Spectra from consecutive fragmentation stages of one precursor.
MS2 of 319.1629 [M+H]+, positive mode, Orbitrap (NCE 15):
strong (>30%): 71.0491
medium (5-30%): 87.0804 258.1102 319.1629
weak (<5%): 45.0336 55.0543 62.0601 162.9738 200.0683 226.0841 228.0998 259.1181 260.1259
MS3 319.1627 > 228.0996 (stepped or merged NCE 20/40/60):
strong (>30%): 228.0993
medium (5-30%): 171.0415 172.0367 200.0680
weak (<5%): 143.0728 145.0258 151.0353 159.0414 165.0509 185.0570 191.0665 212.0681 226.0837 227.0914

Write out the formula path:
C15H22F3N2O2+ -(C3H9NO2)-> C12H13F3N+
{"formula": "C15H21F3N2O2", "class": "Benzene and substituted derivatives / Trifluoromethylbenzenes", "smiles": "COCCCCC(=NOCCN)c1ccc(C(F)(F)F)cc1", "name": "fluvoxamine"}
